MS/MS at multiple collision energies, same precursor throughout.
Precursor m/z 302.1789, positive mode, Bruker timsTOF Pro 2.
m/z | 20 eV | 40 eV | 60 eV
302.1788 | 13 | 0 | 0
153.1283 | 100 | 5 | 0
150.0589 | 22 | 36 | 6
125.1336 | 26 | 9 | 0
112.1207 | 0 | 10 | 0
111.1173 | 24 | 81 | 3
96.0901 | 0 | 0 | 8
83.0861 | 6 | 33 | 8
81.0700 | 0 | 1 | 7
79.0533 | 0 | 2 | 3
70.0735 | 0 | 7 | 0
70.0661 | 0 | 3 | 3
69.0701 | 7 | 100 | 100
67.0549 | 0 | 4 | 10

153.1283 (C10H17O+) rules the low-energy spectrum, and 69.0701 (C5H9+) rules the high-energy one.
How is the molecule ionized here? [M+H]+
Deduce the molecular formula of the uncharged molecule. C15H27NO3S
Name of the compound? 4-[2-(2,2-dimethylcyclohexyl)acetyl]-2-methyl-1lambda6-thiomorpholine-1,1-dione
Putative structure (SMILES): CC1CN(C(=O)CC2CCCCC2(C)C)CCS1(=O)=O
